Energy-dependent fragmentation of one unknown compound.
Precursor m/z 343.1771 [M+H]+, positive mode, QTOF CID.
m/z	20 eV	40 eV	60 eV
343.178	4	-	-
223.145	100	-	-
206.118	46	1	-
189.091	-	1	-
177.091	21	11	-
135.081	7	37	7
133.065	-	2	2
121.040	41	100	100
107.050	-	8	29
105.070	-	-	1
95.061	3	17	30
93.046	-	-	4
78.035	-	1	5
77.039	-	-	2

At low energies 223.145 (C12H19N2O2+) dominates the spectrum; 121.040 (C6H5N2O+) does so at high energies.
{"formula": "C18H22N4O3", "smiles": "CCOc1ccc(CC(CNC(=O)Nc2ccncc2)C(N)=O)cc1"}
